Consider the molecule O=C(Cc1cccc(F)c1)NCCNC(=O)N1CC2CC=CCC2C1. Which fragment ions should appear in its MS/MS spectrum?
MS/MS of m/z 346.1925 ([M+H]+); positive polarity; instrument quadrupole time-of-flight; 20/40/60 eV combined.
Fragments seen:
79.0543;36|87.0554;49|107.0860;20|109.0452;20|124.1126;100|150.0920;21|179.0987;36|346.1930;50
Ion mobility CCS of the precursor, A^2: 190.7
